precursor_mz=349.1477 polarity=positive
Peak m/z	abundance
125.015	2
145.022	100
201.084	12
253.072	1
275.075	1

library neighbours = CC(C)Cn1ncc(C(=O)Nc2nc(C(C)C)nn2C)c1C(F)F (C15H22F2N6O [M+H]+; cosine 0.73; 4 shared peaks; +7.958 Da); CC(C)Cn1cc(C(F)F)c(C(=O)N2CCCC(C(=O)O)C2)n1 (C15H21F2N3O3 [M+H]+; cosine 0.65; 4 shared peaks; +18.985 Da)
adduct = [M+H]+
candidate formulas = C10H18F2N10S (-0.1 ppm), C20H20N4S (-1.3 ppm), C17H18F2N4O2 (+1.8 ppm); 74 CHNOPSFCl formulas within 10 ppm
formula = C17H18F2N4O2
fragments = 201.084 C9H11F2N2O+; 145.022 C5H3F2N2O+
smiles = CC(C)Cn1ncc(C(=O)Nc2cccc3c2C(=O)NC3)c1C(F)F
name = 5-(difluoromethyl)-1-(2-methylpropyl)-N-(3-oxo-2,3-dihydro-1H-isoindol-4-yl)-1H-pyrazole-4-carboxamide
instrument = Bruker timsTOF Pro 2
collision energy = 40 eV
ccs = 177.5
